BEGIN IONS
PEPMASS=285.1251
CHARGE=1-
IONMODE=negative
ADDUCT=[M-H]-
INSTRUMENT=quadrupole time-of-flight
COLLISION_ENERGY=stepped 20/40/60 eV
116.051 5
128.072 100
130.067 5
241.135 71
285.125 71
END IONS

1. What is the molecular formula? C16H18N2O3
2. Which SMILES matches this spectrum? C(=O)(Cn1ccc2ccccc21)N1CCCC(C(=O)O)C1
3. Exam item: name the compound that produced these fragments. 1-[2-(1H-indol-1-yl)acetyl]piperidine-3-carboxylic acid
